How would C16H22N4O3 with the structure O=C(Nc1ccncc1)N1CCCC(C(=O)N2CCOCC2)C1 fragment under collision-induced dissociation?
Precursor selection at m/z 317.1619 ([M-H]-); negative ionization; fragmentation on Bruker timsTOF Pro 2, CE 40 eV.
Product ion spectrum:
{128.0719, 7}|{93.0461, 100}
CCS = 175.6
